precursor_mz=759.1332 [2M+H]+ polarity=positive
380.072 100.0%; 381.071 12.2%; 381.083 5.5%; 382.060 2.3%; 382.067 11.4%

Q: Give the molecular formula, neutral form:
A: C14H16F3N3O2S2
Q: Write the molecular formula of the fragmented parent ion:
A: C28H33F6N6O4S4+
Q: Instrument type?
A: Bruker timsTOF Pro 2
Q: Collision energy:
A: 40 eV
Q: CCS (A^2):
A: 247.4
